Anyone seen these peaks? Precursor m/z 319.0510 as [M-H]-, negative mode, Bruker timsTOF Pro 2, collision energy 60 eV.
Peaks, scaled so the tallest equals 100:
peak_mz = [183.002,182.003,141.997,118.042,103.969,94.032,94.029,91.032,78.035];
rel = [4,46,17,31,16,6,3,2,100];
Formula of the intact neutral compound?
C13H12N4O4S
Structure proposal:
Cc1cc(-c2nnc(NS(=O)(=O)c3cccnc3)o2)c(C)o1
